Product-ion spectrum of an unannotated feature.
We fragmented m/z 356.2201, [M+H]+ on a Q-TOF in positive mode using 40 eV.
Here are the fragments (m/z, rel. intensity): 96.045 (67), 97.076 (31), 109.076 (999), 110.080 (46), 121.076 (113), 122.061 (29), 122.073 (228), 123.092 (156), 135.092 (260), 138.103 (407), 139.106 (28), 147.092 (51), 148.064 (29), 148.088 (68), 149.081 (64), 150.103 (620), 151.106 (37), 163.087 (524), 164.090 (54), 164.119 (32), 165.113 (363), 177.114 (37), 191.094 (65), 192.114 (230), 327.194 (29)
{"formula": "C18H25N7O", "smiles": "Cc1c(C2CNCC2C(=O)N2CCN(c3cnccn3)CC2)cnn1C"}
